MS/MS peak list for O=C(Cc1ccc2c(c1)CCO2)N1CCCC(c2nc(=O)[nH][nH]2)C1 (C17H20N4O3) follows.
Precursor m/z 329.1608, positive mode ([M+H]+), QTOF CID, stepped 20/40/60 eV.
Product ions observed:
strong (>30%): 133.0657 [C9H9O+] 140.0822 [C6H10N3O+] 169.1090 [C7H13N4O+] 329.1608 [C17H21N4O3+]
medium (5-30%): 105.0701 [C8H9+]
weak (<5%): 77.0396 [C6H5+] 79.0555 [C6H7+] 98.0345 [C3H4N3O+] 103.0544 [C8H7+] 138.0674 [C6H8N3O+]
